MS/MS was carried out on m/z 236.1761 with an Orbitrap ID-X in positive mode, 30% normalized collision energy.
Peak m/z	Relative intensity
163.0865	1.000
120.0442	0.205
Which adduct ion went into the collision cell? [M+H]+. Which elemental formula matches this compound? C13H21N3O. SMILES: CCN(CC)CCNC(=O)c1ccc(N)cc1. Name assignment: Procainamide.
